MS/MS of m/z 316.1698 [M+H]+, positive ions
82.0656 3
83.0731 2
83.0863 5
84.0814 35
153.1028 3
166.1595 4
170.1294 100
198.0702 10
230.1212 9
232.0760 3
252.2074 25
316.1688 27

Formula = C14H25N3O3S
Smiles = CC(CS(=O)(=O)N1CCCC(N2CCNC2=O)C1)C1CC1
Instrument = Bruker timsTOF Pro 2
Collision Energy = stepped 20/40/60 eV
Ccs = 172.1
